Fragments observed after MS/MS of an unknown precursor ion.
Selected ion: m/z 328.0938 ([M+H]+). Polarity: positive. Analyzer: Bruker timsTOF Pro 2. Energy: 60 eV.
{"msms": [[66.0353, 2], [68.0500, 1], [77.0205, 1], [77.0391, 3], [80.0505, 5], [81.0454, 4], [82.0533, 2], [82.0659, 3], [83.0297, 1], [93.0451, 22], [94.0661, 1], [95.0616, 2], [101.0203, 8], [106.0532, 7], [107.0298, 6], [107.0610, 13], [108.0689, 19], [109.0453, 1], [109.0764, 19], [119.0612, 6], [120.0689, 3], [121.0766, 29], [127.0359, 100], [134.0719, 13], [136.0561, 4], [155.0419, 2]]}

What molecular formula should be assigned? C14H15F2N3O2S
Deduced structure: Cc1nccnc1CCNS(=O)(=O)c1ccc(C(F)F)cc1
